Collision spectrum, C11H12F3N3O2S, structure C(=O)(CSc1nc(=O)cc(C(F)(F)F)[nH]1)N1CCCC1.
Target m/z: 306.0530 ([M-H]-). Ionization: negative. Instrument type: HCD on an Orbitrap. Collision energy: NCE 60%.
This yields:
163.0111 100
206.9829 73
57.9750 72
160.9956 53
41.9979 34 = CNO-
166.9770 32
92.9948 19
207.9910 10
70.9827 10
135.0166 4
146.9711 4
